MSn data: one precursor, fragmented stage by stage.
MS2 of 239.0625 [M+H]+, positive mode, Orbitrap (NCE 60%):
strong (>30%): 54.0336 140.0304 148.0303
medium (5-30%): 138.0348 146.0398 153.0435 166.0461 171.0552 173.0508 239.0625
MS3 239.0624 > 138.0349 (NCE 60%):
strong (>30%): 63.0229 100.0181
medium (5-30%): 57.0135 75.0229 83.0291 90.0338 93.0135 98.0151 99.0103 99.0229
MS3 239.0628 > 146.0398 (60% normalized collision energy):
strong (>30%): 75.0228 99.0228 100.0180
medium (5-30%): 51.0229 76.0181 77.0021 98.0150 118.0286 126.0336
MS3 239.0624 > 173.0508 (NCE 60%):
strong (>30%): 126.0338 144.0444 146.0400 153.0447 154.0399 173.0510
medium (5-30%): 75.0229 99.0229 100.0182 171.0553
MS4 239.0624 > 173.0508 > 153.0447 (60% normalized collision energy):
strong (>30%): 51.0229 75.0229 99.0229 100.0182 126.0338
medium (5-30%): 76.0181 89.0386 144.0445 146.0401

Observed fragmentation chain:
C11H9F2N2O2+ -(CH3FO2)-> C10H6FN2+ -(FH)-> C10H5N2+
What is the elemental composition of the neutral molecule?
C11H8F2N2O2
Suggested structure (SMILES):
Cc1cn(-c2c(F)cccc2F)nc1C(=O)O
